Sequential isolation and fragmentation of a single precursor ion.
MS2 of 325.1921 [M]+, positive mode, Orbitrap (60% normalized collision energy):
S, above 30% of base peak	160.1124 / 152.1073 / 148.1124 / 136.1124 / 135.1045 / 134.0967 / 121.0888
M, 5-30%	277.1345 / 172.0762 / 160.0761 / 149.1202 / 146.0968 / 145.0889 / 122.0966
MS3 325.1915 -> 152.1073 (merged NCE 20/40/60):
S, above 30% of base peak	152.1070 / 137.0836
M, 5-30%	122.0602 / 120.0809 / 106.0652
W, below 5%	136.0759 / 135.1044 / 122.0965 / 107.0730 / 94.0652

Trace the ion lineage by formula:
C20H25N2O2+ -(C11H11NO)-> C9H14NO+
What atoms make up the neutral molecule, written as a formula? C20H25N2O2+. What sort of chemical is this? Alkaloids and derivatives > Macroline alkaloids. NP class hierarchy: Alkaloids; Tryptophan alkaloids; Corynanthe type. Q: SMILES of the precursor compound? CC=C1C[N+]2(C)C3CC1C(CO)C2Cc1c3[nH]c2ccc(O)cc12. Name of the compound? Spegatrine.
